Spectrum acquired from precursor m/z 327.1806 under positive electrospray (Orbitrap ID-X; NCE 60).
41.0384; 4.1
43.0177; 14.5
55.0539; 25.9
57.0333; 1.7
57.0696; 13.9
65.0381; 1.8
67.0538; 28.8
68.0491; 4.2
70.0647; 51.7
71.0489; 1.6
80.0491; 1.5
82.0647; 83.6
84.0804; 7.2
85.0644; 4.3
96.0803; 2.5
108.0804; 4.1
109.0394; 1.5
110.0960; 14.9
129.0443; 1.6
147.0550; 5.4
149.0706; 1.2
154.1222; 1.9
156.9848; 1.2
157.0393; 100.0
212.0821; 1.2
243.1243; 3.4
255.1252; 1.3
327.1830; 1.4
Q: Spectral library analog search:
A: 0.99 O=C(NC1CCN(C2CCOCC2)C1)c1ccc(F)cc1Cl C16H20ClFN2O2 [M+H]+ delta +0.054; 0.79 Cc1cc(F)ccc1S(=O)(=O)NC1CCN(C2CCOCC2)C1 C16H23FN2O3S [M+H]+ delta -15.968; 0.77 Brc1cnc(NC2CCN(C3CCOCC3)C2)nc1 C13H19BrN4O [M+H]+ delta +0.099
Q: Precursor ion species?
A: [M+H]+
Q: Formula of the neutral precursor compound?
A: C18H22N4O2
Q: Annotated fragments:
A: 157.0393 C9H5N2O+; 82.0647 C5H8N+; 70.0647 C4H8N+; 67.0538 C5H7+; 55.0539 C4H7+
Q: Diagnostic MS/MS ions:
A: 70.0647 = pyrrolinium (proline/pyrrolidine immonium), 57.0696 = butyl cation
Q: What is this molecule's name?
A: N-[1-(Oxan-4-yl)pyrrolidin-3-yl]quinoxaline-6-carboxamide
Q: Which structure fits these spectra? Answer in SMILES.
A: O=C(NC1CCN(C2CCOCC2)C1)c1ccc2nccnc2c1
